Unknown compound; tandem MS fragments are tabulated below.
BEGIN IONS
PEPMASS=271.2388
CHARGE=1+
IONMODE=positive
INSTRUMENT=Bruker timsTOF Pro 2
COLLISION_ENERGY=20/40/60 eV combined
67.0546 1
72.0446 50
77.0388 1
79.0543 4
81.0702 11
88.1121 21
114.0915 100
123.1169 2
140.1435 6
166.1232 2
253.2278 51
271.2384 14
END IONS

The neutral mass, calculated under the [M+H]+ assumption, is 271.2388 - 1.0073 = 270.2315 Da.
No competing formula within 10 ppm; C15H30N2O2 fits at +2.9 ppm with RDBE 2.
Assign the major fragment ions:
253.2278 C15H29N2O+, loss of water (H2O)
140.1435 C9H18N+, loss of C6H13NO2
114.0915 C6H12NO+, loss of C9H19NO
88.1121 C5H14N+, loss of C10H17NO2
81.0702 C6H9+, loss of C9H22N2O2
79.0543 C6H7+, loss of C9H24N2O2
72.0446 C3H6NO+, loss of C12H25NO
Assign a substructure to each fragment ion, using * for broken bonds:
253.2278 *C1CCCCC1CCCNC(=O)N(CC)C(C)C
140.1435 *NCCCC1CCCCC1*
114.0915 *C(=O)N(CC)C(C)C
88.1121 *N(CC)C(C)C
Everything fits C1(CCCNC(=O)N(CC)C(C)C)CCCCC1O, a C15H30N2O2 molecule.
